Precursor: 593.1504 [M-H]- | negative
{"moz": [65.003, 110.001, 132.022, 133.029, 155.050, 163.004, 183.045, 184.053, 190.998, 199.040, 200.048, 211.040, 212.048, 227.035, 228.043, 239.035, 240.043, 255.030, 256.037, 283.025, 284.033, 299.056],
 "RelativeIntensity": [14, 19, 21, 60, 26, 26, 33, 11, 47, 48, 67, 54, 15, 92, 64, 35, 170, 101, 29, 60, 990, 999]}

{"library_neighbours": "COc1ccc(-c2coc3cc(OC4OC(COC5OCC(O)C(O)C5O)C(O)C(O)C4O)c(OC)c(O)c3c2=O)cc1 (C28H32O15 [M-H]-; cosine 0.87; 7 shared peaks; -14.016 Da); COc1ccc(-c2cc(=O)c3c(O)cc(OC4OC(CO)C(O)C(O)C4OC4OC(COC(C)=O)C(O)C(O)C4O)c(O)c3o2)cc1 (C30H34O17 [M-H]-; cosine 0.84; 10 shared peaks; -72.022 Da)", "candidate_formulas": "C27H30O15 (-1.3 ppm), C17H32Cl2F4N6O8 (-3.0 ppm), C21H28F2N6O10S (+3.5 ppm), C30H23FN8O3S (-3.6 ppm); 454 CHNOPSFCl formulas within 5 ppm", "formula": "C27H30O15", "fragments": "299.056 C16H11O6-; 284.033 C15H8O6-; 283.025 C15H7O6-; 255.030 C14H7O5-; 240.043 C14H8O4-", "rdbe": "13", "class": "Phenylpropanoids and polyketides / Isoflavonoids", "groups": "phenol; alcohol; methoxy; glycoside; benzene ring", "smiles": "COc1c(OC2OC(COC3OCC(O)C(O)C3O)C(O)C(O)C2O)cc2occ(-c3ccc(O)cc3)c(=O)c2c1O", "name": "Tectorigenin 7-O-xylosylglucoside", "instrument": "Orbitrap ID-X, MSn scans merged into one pseudo-MS2", "collision_energy": "NCE 15/20/40/60 merged"}
